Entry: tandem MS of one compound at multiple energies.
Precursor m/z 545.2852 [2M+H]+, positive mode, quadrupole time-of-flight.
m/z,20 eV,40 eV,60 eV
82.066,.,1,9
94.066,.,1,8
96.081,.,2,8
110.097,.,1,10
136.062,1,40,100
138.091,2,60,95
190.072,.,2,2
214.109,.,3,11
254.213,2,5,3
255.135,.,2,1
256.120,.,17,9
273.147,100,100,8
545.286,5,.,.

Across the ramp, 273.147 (C13H17N6O+) is the base peak at the low end and 136.062 (C5H6N5+) at the high end.
Fragments: 273.147 C13H17N6O+; 256.120 C13H14N5O+; 214.109 C11H12N5+; 138.091 C8H12NO+; 136.062 C5H6N5+
Formula: C13H16N6O
Name: 9-({[1,2,4]triazolo[4,3-a]pyrazin-8-yl}amino)-5-azaspiro[3.5]nonan-6-one
Smiles: O=C1CCC(Nc2nccn3cnnc23)C2(CCC2)N1
